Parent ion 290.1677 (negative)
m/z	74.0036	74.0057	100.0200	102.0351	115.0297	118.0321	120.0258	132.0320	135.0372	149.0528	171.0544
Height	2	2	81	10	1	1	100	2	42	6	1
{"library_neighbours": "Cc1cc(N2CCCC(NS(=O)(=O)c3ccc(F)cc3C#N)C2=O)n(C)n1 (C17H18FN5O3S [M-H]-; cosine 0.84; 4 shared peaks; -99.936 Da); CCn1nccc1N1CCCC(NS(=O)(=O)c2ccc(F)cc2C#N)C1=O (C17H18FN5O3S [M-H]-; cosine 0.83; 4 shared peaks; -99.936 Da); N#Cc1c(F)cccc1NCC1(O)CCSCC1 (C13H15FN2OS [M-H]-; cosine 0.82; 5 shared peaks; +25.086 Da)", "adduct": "[M-H]-", "formula": "C16H22FN3O", "fragments": "149.0528 C8H6FN2-, 135.0372 C7H4FN2-, 120.0258 C7H3FN-, 102.0351 C7H4N-", "rdbe": "7", "smiles": "CC1CCN(CC(O)CNc2ccc(C#N)cc2F)CC1", "instrument": "Bruker timsTOF Pro 2", "collision_energy": "40 eV", "ccs": "176.2"}
